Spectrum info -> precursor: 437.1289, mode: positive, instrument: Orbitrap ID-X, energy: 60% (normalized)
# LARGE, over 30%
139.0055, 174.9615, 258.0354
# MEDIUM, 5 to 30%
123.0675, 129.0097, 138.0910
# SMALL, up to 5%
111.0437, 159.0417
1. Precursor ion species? [M+H]+
2. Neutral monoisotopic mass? 436.1224
3. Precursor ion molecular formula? C21H26ClN2O4S+
4. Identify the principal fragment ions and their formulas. 258.0354 C11H13ClNO2S+; 174.9615 C6H4ClO2S+; 138.0910 C8H12NO+
5. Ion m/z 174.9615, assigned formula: C6H4ClO2S+
6. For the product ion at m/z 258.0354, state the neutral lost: C10H13NO2
7. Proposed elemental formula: C21H25ClN2O4S
8. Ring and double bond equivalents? 10
9. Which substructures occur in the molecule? amide; methoxy; sulfonamide; benzene ring; piperidine; aryl chloride
10. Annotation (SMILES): COc1ccc(C)cc1NC(=O)CC1CCCCN1S(=O)(=O)c1ccc(Cl)cc1
